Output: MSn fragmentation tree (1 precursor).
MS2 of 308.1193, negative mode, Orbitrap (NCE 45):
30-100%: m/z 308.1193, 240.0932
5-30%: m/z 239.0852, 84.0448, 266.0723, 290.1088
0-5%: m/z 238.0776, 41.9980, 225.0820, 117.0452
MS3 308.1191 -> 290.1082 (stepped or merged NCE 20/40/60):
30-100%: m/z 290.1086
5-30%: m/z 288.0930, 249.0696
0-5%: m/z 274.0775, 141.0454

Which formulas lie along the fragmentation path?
C18H15FN3O- -(H2O)-> C18H13FN3-
{"adduct": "[M-H]-", "formula": "C18H16FN3O", "smiles": "Cc1ccn2c(NC(=O)C3CC3)c(-c3ccc(F)cc3)nc2c1"}
